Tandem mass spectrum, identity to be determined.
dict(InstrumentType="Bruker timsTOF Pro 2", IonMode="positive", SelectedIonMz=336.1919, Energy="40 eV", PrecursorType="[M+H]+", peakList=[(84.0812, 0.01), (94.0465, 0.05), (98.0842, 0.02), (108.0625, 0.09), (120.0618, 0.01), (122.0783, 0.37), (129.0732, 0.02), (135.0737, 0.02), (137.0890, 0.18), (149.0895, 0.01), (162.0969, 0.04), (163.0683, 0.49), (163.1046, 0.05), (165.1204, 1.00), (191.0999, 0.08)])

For [M+H]+ the neutral molecule weighs 336.1919 - 1.0073 = 335.1846.
With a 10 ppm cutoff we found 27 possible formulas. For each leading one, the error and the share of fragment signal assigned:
C15H27F2N3OS +1.0 ppm, 100%
C10H25N9O2S -1.7 ppm, 100%
C8H24F3N9S +5.6 ppm, 100%
Candidates C15H27F2N3OS and C10H25N9O2S share identical fragment coverage; final call C15H27F2N3OS (+1.0 ppm, RDBE 3).
Product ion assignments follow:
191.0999 C8H13F2N2O+, loss of C7H15NS
165.1204 C7H15F2N2+, loss of C8H13NOS
163.0683 C6H9F2N2O+, loss of C9H19NS
137.0890 C5H11F2N2+, loss of C10H17NOS
122.0783 C5H10F2N+, loss of C10H18N2OS
108.0625 C4H8F2N+, loss of C11H20N2OS
94.0465 C3H6F2N+, loss of C12H22N2OS
Annotation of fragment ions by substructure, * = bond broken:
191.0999 *C(=O)N1CCCN(CC(F)F)CC1
165.1204 *N1CCCN(CC(F)F)CC1
In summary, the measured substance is CCSC1CCC(NC(=O)N2CCCN(CC(F)F)CC2)C1, of composition C15H27F2N3OS.
